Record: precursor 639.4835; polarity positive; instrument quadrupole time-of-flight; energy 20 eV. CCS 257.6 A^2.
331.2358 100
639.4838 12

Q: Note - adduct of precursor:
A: [2M+Na]+
Q: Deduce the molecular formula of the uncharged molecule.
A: C18H32N2O2
Q: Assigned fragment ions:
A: 331.2358 C18H32N2NaO2+
